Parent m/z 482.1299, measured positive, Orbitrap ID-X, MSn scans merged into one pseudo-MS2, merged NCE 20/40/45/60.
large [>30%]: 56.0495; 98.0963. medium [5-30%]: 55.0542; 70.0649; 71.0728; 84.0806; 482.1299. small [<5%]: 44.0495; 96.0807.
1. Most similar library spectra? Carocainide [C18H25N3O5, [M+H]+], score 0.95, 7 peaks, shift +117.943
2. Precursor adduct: [M+H]+
3. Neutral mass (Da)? 481.1227
4. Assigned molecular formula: C25H24ClN3O3S
5. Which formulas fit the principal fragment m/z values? 98.0963 C6H12N+, 84.0806 C5H10N+, 71.0728 C4H9N+, 70.0649 C4H8N+, 56.0495 C3H6N+
6. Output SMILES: COc1cc(-n2cnc3cc(-c4ccc(Cl)cc4)sc3c2=O)ccc1OCCN1CCCC1
